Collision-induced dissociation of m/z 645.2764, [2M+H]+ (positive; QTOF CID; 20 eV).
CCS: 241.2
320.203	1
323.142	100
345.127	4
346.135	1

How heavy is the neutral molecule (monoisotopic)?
322.1351
Write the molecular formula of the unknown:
C16H22N2O3S
